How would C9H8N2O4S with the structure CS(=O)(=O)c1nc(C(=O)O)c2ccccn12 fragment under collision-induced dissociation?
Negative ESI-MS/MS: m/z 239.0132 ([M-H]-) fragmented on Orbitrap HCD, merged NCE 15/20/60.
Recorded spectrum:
- dominant: 195.023 [C8H7N2O2S-]
- intermediate: 239.012 [C9H7N2O4S-]; 78.985 [CH3O2S-]; 63.962 [O2S-]
- minor: 131.061; 115.030 [C7H3N2-]
